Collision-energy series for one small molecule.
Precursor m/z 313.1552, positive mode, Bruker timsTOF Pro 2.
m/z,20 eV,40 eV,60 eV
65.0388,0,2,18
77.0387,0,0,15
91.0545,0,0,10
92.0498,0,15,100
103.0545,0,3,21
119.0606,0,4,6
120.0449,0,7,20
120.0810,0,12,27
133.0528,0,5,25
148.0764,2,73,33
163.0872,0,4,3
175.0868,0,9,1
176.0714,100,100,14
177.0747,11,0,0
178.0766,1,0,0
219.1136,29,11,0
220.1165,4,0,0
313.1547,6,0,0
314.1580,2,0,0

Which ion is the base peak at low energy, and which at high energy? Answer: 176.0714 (C10H10NO2+) and 92.0498 (C6H6N+), respectively.
Question: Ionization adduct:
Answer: [M+H]+
Question: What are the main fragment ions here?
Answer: 219.1136 C12H15N2O2+; 176.0714 C10H10NO2+; 148.0764 C9H10NO+; 133.0528 C8H7NO+; 120.0810 C8H10N+; 120.0449 C7H6NO+; 103.0545 C8H7+; 92.0498 C6H6N+
Question: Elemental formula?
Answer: C18H20N2O3
Question: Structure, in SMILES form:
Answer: N(C(=O)CC)c1cccc(C(=O)NCCOc2ccccc2)c1
